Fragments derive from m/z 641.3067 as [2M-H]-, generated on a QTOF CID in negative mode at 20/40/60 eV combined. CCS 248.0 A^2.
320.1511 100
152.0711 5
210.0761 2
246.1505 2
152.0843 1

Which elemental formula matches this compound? C17H23NO5
Identify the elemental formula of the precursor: C34H45N2O10-
Unsaturation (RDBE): 7
Please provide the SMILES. CCCc1occc1C(=O)NC1CCOC2(C1)CC(C(=O)O)C2
